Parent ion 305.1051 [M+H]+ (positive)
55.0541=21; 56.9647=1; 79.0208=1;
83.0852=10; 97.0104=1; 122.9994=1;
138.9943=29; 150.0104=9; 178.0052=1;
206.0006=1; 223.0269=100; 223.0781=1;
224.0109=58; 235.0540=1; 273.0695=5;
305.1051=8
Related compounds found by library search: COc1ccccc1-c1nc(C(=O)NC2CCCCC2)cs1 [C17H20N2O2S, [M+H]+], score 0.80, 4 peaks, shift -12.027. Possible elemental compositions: C16H17ClN2O2 (-0.1 ppm), C14H13FN4O3 (+2.2 ppm), C9H17ClN8S (-2.4 ppm), C11H18Cl2N6 (+2.7 ppm), C13H18ClFN2O3 (-3.9 ppm); 24 CHNOPSFCl formulas within 5 ppm. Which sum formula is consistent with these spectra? C16H17ClN2O2. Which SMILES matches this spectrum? c1ccc(Cl)c(-c2cc(C(=O)NC3CCCCC3)no2)c1. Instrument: Orbitrap ID-X. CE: NCE 20/30/60 merged.
